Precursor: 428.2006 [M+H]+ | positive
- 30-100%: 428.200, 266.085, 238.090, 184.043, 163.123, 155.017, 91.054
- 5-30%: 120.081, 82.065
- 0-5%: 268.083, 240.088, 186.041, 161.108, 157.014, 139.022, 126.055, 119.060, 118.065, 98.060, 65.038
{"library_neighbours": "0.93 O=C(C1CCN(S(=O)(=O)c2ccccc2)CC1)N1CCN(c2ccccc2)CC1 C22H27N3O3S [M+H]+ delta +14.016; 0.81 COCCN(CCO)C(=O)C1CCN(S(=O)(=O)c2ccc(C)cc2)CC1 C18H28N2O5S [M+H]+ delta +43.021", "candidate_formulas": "C23H29N3O3S (+0.8 ppm), C18H24F3N7O2 (-2.4 ppm), C20H28ClF2N5O (-4.0 ppm); 120 CHNOPSFCl formulas within 10 ppm", "formula": "C23H29N3O3S", "precursor_ion": "C23H30N3O3S+", "fragments": "266.085 C13H16NO3S+, 238.090 C12H16NO2S+, 184.043 C8H10NO2S+, 163.123 C10H15N2+, 155.017 C7H7O2S+, 120.081 C8H10N+, 91.054 C7H7+, 82.065 C5H8N+", "groups": "amide, aniline nitrogen, sulfonamide, benzene ring, piperidine, piperazine", "smiles": "Cc1ccc(S(=O)(=O)N2CCC(C(=O)N3CCN(c4ccccc4)CC3)CC2)cc1", "instrument": "Bruker timsTOF Pro 2", "collision_energy": "20/40/60 eV combined", "ccs": "196.4"}
